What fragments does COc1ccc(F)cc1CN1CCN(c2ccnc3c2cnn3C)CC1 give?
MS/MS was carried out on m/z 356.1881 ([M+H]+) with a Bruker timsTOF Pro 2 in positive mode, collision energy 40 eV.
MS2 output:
83.0299 (4), 91.0547 (2), 109.0454 (57), 111.0612 (13), 133.0641 (6), 134.0719 (14), 139.0558 (69), 147.0792 (11), 148.0770 (12), 149.0826 (8), 161.0830 (100), 174.0901 (4), 175.0983 (39), 189.1140 (6), 216.1250 (19), 356.1889 (45)
